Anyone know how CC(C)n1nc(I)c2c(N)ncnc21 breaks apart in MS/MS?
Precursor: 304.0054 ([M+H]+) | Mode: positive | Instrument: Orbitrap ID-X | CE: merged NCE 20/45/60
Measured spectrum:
108.043 33
135.054 56 C5H5N5+
261.959 100 C5H5IN5+
304.005 99 C8H11IN5+
